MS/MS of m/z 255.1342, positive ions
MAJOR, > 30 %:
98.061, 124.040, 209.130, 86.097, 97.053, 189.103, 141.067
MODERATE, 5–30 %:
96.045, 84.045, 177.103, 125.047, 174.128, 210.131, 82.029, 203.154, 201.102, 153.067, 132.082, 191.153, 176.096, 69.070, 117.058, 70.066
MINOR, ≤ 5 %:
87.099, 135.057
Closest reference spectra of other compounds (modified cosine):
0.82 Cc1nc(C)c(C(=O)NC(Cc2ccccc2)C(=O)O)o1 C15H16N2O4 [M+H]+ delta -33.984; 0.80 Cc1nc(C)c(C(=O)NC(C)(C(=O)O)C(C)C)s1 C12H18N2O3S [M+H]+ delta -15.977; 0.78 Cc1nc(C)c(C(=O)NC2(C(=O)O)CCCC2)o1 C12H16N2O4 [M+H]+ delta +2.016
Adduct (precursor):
[M+H]+
Which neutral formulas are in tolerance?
C12H18N2O4 (+1.0 ppm), C10H23O5P (-5.5 ppm), C10H15FN6O (-8.7 ppm); 15 CHNOPSFCl formulas within 10 ppm
What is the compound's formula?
C12H18N2O4
Structure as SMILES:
Cc1nc(C)c(C(=O)NC(C(=O)O)C(C)(C)C)o1
Instrument:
Bruker timsTOF Pro 2
CE:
40 eV
Collision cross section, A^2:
165.6
